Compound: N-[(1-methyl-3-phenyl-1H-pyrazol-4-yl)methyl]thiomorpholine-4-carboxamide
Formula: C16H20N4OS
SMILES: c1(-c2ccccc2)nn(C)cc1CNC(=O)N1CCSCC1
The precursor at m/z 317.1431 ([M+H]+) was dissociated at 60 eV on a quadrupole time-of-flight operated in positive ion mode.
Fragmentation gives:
High (>30%): 103.0547 115.0547 127.0547 130.0657 144.0808 171.0925 [C11H11N2+]. Mid (5-30%): 77.0393 [C6H5+] 91.0547 104.0527 [C4H10NS+] 116.0521 140.0502 [C10H6N+] 142.0656 [C10H8N+] 143.0734 154.0655 [C11H8N+] 155.0620 [C10H7N2+] 156.0686 [C10H8N2+] 157.0759 [C10H9N2+] 158.0844 [C10H10N2+] 159.0919 [C10H11N2+].
Collision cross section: 179.8
